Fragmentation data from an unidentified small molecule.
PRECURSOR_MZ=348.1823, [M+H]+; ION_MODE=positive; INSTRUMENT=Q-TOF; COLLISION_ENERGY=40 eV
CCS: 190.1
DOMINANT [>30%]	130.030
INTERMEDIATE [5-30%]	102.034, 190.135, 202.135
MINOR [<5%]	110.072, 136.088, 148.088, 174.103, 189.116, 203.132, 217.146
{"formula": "C20H21N5O", "groups": "amide, nitrile, benzene ring, pyrrolidine", "smiles": "N#Cc1ccc(C(=O)N2CC(c3nc(C4CC4)n[nH]3)C(C3CC3)C2)cc1"}
